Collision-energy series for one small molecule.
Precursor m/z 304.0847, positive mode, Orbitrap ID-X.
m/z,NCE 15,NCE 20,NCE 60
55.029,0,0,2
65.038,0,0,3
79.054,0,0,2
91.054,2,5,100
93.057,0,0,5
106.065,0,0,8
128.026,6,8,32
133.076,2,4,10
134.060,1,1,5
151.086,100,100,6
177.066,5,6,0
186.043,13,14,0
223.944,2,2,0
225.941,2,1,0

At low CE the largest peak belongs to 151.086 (C8H11N2O+); by high CE, 91.054 (C7H7+) is largest.
1. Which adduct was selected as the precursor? [M+H]+
2. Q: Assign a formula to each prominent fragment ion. 186.043 C7H9ClN3O+; 151.086 C8H11N2O+; 128.026 C6H7ClN+; 91.054 C7H7+
3. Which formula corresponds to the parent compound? C15H14ClN3O2
4. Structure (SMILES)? O=C(Cc1ccccc1)NNC(=O)Nc1cccc(Cl)c1
